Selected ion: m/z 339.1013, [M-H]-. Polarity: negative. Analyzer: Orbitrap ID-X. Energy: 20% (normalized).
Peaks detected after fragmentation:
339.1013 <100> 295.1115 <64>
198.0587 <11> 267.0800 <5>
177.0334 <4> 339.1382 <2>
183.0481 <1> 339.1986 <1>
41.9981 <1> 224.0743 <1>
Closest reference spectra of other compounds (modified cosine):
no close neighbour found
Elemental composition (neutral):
C15H20N2O5S
From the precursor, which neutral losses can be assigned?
CO2 (carbon dioxide) to 295.1115
Propose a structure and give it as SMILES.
CC(C)c1ccc(C(=O)O)cc1S(=O)(=O)N1CCNC(=O)CC1
